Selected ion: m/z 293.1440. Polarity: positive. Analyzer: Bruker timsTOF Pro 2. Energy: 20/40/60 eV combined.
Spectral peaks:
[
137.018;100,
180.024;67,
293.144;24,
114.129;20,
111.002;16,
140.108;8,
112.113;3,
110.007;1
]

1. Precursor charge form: [M+H]+
2. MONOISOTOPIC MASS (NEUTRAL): 292.1358
3. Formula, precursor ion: C14H21N4OS+
4. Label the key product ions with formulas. 180.024 C7H6N3OS+; 140.108 C8H14NO+; 137.018 C6H5N2S+; 114.129 C7H16N+
5. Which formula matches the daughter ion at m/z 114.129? C7H16N+
6. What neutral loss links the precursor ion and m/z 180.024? C7H15N
7. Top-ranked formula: C14H20N4OS
8. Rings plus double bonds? 7
9. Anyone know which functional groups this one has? urea; imidazole; thiazole; long alkyl chain
10. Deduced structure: O=C(NCc1cn2ccsc2n1)N1CCCCCCC1
11. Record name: N-({imidazo[2,1-b][1,3]thiazol-6-yl}methyl)azocane-1-carboxamide
